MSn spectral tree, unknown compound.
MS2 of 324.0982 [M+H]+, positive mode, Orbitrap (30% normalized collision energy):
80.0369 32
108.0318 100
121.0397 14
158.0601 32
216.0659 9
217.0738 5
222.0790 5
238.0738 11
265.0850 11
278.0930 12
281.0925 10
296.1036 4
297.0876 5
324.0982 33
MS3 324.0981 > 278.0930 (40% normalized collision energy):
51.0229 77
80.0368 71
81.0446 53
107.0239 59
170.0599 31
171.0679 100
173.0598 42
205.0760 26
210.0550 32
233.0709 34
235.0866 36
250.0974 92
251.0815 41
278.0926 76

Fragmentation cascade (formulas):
C17H14N3O4+ -(CH2O2)-> C16H12N3O2+
formula: C17H13N3O4
smiles: O=C(O)COc1ccc(NC(=O)c2ccnnc2)c2ccccc12
